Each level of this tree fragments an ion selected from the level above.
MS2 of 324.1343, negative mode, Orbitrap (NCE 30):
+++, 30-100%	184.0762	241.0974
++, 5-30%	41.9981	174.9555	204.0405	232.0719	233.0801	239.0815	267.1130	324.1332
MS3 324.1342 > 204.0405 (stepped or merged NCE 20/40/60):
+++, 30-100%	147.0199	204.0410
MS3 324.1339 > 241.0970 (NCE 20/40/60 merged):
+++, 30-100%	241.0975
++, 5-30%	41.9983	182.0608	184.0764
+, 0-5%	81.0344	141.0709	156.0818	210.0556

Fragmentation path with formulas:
C18H18N3O3- -(C9H12)-> C9H6N3O3-
C18H18N3O3- -(C4H5NO)-> C14H13N2O2-
1. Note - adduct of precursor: [M-H]-
2. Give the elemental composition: C18H19N3O3
3. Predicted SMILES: CNC(=O)c1cc(C(=O)NC2CC2)cn(Cc2ccccc2)c1=O
